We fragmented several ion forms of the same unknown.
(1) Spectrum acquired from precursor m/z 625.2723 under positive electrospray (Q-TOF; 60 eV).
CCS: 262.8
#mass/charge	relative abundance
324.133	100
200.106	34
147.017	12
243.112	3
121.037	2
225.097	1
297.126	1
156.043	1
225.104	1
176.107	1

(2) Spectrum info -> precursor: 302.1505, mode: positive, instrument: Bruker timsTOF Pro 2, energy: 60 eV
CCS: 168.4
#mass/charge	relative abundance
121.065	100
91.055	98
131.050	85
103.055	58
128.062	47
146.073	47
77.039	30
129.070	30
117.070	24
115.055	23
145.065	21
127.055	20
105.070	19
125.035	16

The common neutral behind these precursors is 301.1415 from 625.2723 as [2M+Na]+, 301.1432 from 302.1505 as [M+H]+.
What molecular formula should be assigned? C16H19N3O3. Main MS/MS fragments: from the [M+H]+ precursor, 131.050 C9H7O+; 128.062 C10H8+; 121.065 C8H9O+; 103.055 C8H7+; 91.055 C7H7+. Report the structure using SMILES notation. COc1ccc(C2CCCN2C(=O)Nc2cc(C)on2)cc1.
